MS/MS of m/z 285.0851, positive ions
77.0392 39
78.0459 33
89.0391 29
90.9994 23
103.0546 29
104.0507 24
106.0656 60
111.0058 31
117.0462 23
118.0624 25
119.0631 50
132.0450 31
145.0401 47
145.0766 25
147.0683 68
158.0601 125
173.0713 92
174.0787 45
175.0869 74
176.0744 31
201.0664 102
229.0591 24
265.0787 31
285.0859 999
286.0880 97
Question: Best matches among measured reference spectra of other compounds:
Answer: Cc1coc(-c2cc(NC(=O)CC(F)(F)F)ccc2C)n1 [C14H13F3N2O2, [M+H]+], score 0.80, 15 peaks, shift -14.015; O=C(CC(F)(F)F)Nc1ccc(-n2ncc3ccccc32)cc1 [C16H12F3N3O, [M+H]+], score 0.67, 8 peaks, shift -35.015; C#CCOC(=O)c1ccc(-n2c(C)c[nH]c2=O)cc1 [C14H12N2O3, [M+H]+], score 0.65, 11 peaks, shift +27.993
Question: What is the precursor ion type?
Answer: [M+H]+
Question: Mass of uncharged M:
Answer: 284.0773
Question: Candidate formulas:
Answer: C8H17FN4O2S2 (+0.4 ppm), C13H11F3N2O2 (+2.0 ppm), C8H18ClN4O3P (-9.4 ppm); 39 CHNOPSFCl formulas within 10 ppm
Question: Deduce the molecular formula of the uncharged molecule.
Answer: C13H11F3N2O2
Question: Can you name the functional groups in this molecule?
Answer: amide; benzene ring; trifluoromethyl
Question: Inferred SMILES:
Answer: Cc1coc(-c2cccc(NC(=O)CC(F)(F)F)c2)n1
Question: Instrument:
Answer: Bruker timsTOF Pro 2
Question: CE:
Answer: stepped 20/40/60 eV
Question: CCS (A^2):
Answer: 162.9
